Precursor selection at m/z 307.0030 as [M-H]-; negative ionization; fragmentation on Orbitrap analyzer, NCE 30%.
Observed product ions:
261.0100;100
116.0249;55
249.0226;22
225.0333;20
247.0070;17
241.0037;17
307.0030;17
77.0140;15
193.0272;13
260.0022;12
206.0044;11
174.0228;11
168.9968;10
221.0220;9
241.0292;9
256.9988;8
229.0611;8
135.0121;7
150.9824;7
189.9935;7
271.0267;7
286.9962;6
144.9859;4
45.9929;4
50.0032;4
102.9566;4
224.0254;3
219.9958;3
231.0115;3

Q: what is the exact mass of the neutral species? 308.0112. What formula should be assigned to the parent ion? C12H5ClFN4O3-. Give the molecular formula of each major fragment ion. 261.0100 C12H5ClFN3O-, 225.0333 C12H4FN3O-, 116.0249 C6H2N3-. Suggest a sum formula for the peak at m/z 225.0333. C12H4FN3O-. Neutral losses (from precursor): NO2 (a nitro radical) to 261.0100. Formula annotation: C12H6ClFN4O3. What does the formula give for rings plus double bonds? 11. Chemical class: Organoheterocyclic compounds > Benzoxadiazoles. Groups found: aniline nitrogen, nitro, benzene ring, aryl fluoride, aryl chloride. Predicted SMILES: O=[N+]([O-])c1c(Nc2cc(F)cc(Cl)c2)ccc2nonc12.
